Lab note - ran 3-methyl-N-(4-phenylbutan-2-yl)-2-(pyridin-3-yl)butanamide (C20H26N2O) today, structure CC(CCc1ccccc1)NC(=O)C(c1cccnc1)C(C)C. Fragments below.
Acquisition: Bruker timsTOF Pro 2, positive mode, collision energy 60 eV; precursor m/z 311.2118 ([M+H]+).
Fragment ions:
91.0547:11[C7H7+] 92.0504:15[C6H6N+] 93.0581:30[C6H7N+] 118.0658:6[C8H8N+] 120.0448:33[C7H6NO+] 120.0812:100[C8H10N+] 134.0971:4[C9H12N+] 135.0559:2[C7H7N2O+]
Collision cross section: 175.7
